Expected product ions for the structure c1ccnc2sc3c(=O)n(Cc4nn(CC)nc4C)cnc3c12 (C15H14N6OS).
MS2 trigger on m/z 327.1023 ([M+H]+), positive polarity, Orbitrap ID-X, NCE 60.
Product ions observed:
# m/e|relative abundance|label
41.039|4|
42.034|9|
55.029|6|
68.049|3|
96.056|76|C4H6N3+
114.066|3|
124.087|79|C6H10N3+
149.017|3|
161.017|22|
186.012|5|C9H4N3S+
204.023|100|C9H6N3OS+
